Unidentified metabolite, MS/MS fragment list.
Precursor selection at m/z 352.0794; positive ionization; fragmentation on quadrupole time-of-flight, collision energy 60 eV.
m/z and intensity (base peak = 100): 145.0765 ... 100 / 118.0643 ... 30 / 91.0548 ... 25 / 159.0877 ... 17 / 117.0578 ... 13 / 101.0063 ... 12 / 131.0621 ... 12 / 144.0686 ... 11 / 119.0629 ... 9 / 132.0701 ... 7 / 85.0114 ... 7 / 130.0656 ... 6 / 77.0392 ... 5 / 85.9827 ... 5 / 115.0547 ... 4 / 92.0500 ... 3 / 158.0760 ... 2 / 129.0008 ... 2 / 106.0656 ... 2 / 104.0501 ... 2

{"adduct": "[M+H]+", "formula": "C15H17N3O3S2", "rdbe": "9", "smiles": "COc1ccsc1S(=O)(=O)NCCc1nn(C)c2ccccc12"}
